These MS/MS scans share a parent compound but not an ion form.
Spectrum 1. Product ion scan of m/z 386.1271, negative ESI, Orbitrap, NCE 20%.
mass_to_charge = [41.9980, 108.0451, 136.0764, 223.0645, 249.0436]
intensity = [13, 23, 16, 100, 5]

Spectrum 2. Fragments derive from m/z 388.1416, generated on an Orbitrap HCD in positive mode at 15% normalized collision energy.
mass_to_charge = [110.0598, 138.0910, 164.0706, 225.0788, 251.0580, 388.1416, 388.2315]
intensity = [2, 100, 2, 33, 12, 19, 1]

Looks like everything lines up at 387.1344 from 386.1271 as [M-H]-; 387.1343 from 388.1416 as [M+H]+ neutral.
Neutral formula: C20H22ClN3O3. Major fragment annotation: from the [M-H]- precursor, 249.0436 C12H10ClN2O2-, 223.0645 C11H12ClN2O-, 136.0764 C8H10NO-, 108.0451 C6H6NO-, 41.9980 CNO-. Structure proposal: CCOc1ccccc1NC(=O)NCC1CC(=O)N(c2ccc(Cl)cc2)C1.
